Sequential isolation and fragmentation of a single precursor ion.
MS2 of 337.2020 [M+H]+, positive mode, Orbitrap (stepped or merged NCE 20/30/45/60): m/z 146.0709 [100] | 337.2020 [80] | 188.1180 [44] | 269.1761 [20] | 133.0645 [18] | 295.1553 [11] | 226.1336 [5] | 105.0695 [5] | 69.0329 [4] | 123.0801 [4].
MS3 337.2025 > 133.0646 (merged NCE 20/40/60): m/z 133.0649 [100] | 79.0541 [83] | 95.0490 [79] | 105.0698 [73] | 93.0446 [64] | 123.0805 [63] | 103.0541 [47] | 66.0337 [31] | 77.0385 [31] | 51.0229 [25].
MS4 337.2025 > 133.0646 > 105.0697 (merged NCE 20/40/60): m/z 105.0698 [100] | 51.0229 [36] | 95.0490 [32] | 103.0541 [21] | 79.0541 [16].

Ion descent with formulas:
C20H25N4O+ -(C11H16N4)-> C9H9O+ -(CO)-> C8H9+
1. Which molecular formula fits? C20H24N4O
2. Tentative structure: Cc1cc(C)cc(C(=O)NCCc2nc3cccnc3n2C(C)C)c1
3. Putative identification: 3,5-DIMETHYL-N-{2-[3-(PROPAN-2-YL)-3H-IMIDAZO[4,5-B]PYRIDIN-2-YL]ETHYL}BENZAMIDE
